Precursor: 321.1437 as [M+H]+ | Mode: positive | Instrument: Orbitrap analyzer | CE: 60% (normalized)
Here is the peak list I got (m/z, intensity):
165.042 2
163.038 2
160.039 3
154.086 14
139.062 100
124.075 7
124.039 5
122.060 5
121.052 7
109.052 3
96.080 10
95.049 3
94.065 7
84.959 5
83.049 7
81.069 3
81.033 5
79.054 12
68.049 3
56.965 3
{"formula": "C16H20N2O5", "smiles": "O=C(NCC(C)(O)c1ccco1)Nc1cccc(OC)c1OC"}
